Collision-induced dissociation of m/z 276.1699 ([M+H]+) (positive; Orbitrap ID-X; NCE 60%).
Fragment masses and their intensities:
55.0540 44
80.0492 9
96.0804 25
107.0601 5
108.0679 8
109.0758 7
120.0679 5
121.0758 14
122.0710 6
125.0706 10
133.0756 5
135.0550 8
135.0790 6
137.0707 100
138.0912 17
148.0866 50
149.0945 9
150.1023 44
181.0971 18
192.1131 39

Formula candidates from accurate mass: C10H22ClN7 (+0.4 ppm), C10H21F4N3O (+2.0 ppm), C15H21N3O2 (-2.7 ppm), C8H18FN9O (+2.9 ppm)
Neutral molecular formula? C15H21N3O2
Assign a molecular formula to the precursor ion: C15H22N3O2+
Which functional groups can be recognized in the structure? amide; pyridine; morpholine
Assigned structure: CN(C(=O)CC1CC1)c1ccc(N2CCOCC2)nc1
